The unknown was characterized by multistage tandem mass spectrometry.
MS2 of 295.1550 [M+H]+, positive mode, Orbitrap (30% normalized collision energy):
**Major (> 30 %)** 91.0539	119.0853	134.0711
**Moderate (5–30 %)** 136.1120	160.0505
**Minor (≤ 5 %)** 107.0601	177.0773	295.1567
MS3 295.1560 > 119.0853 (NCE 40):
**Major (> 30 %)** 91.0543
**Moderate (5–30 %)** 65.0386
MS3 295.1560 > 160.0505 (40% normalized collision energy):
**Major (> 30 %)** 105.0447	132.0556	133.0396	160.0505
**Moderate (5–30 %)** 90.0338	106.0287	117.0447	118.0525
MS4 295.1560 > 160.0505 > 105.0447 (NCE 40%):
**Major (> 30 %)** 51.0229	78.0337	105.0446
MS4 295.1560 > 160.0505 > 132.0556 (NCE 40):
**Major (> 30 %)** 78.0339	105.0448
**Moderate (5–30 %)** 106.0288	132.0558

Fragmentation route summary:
C17H19N4O+ -(C8H8N4O)-> C9H11+
C17H19N4O+ -(C9H13N)-> C8H6N3O+ -(C2HNO)-> C6H5N2+
C17H19N4O+ -(C9H13N)-> C8H6N3O+ -(CO)-> C7H6N3+
1. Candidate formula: C17H18N4O
2. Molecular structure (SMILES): CC(CNC(=O)Nc1ccc2[nH]ncc2c1)c1ccccc1
